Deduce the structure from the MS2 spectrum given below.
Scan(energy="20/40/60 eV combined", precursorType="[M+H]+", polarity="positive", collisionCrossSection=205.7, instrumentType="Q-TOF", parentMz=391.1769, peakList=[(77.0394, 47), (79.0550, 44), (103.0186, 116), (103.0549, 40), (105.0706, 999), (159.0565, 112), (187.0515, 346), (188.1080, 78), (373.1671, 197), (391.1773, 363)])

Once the [M+H]+ adduct is accounted for, M = 391.1769 - 1.0073 = 390.1696 Da.
Candidates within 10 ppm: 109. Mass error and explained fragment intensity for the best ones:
C15H22N10OS -0.6 ppm, 90%
C13H24FN8O3P +0.8 ppm, 100%
C22H22N4O3 +1.1 ppm, 100%
C19H26ClF3N2O +2.7 ppm, 94%
C17H23ClN8O +3.3 ppm, 100%
Coverage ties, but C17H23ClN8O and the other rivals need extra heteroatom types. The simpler C22H22N4O3 is right (+1.1 ppm; RDBE 14).
Peak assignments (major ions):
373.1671 C22H21N4O2+, loss of water (H2O)
188.1080 C12H14NO+, loss of C10H9N3O2
187.0515 C10H7N2O2+, loss of C12H16N2O
159.0565 C9H7N2O+, loss of C13H16N2O2
105.0706 C8H9+, loss of C14H14N4O3
103.0549 C8H7+, loss of C14H16N4O3
103.0186 C7H3O+, loss of C15H20N4O2
79.0550 C6H7+, loss of C16H16N4O3
77.0394 C6H5+, loss of C16H18N4O3; phenyl
Taken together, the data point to Cc1ccc(CN2CCC(NC(=O)c3ccc(-c4nc(C)no4)cc3)C2=O)cc1 (C22H22N4O3).
